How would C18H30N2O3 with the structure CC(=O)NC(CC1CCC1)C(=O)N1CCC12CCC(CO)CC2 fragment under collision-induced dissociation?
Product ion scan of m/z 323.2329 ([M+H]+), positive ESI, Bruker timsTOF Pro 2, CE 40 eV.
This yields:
strong (>30%): 98.097 [C6H12N+]
medium (5-30%): 140.108 [C8H14NO+] 93.070 [C7H9+] 121.102 [C9H13+] 79.055 [C6H7+] 81.071 [C6H9+]
weak (<5%): 156.139 [C9H18NO+]
